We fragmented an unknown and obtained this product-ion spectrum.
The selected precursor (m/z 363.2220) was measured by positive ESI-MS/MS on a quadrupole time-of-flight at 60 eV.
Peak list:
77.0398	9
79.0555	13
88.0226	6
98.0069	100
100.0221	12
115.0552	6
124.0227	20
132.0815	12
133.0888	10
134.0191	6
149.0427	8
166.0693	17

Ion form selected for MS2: [M+H]+. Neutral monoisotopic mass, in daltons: 362.2140. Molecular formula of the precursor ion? C19H31N4OS+. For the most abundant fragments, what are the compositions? 166.0693 C9H12NS+, 149.0427 C9H9S+, 134.0191 C8H6S+, 124.0227 C6H6NS+, 100.0221 C4H6NS+, 98.0069 C4H4NS+, 79.0555 C6H7+. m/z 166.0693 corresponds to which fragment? C9H12NS+. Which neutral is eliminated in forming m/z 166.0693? C10H19N3O. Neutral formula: C19H30N4OS. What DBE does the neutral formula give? 7. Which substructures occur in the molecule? amide; tertiary amine; piperazine; thiazole. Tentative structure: CC(C(=O)NC1CC1)N1CCN(Cc2cnc(C3CCCC3)s2)CC1.
